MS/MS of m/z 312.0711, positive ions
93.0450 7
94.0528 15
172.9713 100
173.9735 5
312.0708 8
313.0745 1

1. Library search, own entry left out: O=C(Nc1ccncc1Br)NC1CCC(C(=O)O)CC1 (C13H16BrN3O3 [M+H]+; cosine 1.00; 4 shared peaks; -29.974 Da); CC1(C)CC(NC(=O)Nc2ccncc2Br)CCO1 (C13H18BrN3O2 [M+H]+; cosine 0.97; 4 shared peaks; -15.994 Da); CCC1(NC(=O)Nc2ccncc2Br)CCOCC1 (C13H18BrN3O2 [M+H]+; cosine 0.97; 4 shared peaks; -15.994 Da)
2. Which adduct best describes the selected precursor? [M+H]+
3. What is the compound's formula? C13H18BrN3O
4. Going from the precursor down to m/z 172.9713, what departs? C8H13NO
5. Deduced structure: CC1(C)CCCC1NC(=O)Nc1ccncc1Br
6. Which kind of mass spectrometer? Bruker timsTOF Pro 2
7. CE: stepped 20/40/60 eV
8. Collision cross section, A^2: 170.8
